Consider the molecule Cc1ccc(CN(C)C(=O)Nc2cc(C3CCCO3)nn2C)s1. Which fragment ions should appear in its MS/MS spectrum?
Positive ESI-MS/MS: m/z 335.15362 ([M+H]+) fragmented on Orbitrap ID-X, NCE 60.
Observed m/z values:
111.02596 (999, C6H7S+), 176.08189 (788, C9H10N3O+), 135.05499 (359, C7H7N2O+), 136.05037 (351, C6H6N3O+), 133.07569 (258, C8H9N2+), 106.06477 (125, C7H8N+), 83.02364 (118, C3H3N2O+), 194.09256 (101, C9H12N3O2+), 164.08157 (85, C8H10N3O+), 95.02365 (80), 174.06599 (79, C9H8N3O+), 118.05222 (76, C7H6N2+)
